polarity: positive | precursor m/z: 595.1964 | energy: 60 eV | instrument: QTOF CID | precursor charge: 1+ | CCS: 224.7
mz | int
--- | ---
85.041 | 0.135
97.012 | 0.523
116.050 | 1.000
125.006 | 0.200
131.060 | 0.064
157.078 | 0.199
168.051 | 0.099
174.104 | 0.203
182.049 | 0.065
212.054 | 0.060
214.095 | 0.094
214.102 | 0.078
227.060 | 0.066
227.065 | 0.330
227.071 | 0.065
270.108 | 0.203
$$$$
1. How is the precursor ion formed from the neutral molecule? [2M+H]+
2. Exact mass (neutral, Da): 297.0936
3. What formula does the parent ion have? C32H31N6O2S2+
4. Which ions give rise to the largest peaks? 270.108 C15H16N3S+, 227.065 C13H11N2S+, 174.104 C10H12N3+, 131.060 C8H7N2+, 125.006 C6H5OS+, 116.050 C8H6N+, 97.012 C5H5S+, 85.041 C3H5N2O+
5. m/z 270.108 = C15H16N3S+
6. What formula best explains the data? C16H15N3OS
7. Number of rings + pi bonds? 11
8. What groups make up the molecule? lactam; tertiary amine; nitrile; benzene ring; piperazine; thiophene
9. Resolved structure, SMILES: c1ccc(CN2CCNC(=O)C2c2cccs2)cc1C#N
